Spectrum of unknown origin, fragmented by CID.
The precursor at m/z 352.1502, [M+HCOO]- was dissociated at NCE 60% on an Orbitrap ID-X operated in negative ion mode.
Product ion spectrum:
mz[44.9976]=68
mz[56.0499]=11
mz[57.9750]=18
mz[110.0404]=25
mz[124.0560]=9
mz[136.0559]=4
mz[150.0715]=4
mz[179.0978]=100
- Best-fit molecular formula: C16H22FN3S
- Deduced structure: Fc1ccc(N2CCN(C(=S)NC3CCCC3)CC2)cc1
- Identity: N-cyclopentyl-4-(4-fluorophenyl)piperazine-1-carbothioamide
